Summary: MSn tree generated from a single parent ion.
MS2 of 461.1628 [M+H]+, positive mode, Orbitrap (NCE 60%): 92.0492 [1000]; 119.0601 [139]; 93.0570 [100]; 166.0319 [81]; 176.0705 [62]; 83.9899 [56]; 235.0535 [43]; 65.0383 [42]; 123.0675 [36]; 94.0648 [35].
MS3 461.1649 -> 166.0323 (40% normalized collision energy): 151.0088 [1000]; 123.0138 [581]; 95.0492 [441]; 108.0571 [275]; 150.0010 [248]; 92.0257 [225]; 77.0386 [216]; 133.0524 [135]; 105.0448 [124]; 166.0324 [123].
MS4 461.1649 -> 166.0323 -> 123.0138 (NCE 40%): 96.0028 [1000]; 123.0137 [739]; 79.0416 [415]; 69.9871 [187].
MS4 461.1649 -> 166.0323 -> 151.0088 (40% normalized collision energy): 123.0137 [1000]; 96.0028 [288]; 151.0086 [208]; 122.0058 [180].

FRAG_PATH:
C25H25N4O3S+ -(C17H17N3O2)-> C8H8NOS+ -(C2H3O)-> C6H5NS+
C25H25N4O3S+ -(C17H17N3O2)-> C8H8NOS+ -(CH3)-> C7H5NOS+
1. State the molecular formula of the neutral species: C25H24N4O3S
2. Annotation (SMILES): COc1ccc(N2C(=O)C(CC(=O)Nc3cccc(C)c3)N(Cc3ccncc3)C2=S)cc1
